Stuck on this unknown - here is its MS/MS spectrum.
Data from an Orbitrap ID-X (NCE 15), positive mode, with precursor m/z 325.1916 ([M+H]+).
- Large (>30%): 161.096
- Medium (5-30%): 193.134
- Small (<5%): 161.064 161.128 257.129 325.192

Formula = C20H24N2O2
Smiles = CC(C)(C)c1ccc(C(=O)NNC(=O)CCc2ccccc2)cc1
